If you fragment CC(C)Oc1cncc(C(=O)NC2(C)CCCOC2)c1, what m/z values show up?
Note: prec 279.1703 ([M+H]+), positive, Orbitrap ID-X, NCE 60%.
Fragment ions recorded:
+++ (> 30 %): 139.0507, 96.0447
++ (5–30 %): 122.0241, 112.0397
+ (≤ 5 %): 94.0290, 68.0496, 57.0336
